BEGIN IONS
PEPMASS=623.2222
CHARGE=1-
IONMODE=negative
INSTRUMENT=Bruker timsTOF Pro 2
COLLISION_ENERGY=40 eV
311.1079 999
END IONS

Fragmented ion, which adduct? [2M-H]-. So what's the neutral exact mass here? 312.1144. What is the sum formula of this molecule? C14H20N2O4S. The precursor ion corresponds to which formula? C28H39N4O8S2-.
